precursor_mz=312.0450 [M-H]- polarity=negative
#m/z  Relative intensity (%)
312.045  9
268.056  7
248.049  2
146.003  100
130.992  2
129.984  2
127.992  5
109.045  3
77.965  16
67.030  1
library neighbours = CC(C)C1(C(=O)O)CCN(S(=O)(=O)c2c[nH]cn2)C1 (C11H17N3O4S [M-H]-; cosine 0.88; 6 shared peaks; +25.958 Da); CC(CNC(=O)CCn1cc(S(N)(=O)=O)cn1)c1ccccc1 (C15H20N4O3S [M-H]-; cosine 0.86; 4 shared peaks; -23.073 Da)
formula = C12H12FN3O4S
smiles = O=C(O)c1cn[nH]c1S(=O)(=O)NCCc1ccccc1F
instrument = Bruker timsTOF Pro 2
collision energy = 20/40/60 eV combined
ccs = 174.9
